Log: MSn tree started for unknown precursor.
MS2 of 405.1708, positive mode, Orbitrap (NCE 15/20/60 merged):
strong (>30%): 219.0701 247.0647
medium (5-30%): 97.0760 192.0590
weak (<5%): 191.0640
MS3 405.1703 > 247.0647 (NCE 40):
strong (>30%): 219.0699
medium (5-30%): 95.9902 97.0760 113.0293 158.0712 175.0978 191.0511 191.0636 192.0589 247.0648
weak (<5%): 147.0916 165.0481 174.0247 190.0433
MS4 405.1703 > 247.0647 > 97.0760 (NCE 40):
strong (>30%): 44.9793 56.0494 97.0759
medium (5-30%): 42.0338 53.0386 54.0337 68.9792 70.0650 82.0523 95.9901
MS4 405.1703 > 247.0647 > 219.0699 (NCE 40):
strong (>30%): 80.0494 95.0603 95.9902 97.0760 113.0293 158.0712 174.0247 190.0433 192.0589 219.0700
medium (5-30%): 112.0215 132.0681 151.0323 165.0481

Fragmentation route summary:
C18H25N6O3S+ -(C7H14N2O2)-> C11H11N4OS+ -(C6H2N2OS)-> C5H9N2+
C18H25N6O3S+ -(C7H14N2O2)-> C11H11N4OS+ -(CO)-> C10H11N4S+
adduct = [M+H]+
formula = C18H24N6O3S
smiles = CCOC(=O)N1CCN(C(=O)CSc2ccc(-n3nc(C)cc3C)nn2)CC1
